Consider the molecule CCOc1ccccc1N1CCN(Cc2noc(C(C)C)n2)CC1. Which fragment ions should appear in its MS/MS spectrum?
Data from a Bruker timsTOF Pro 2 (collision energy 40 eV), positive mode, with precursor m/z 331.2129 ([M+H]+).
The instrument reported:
219.150(15);
204.126(100);
191.118(6);
190.111(5);
176.105(14);
175.088(18);
160.076(6);
148.076(6);
146.084(4);
134.061(23);
70.066(12)
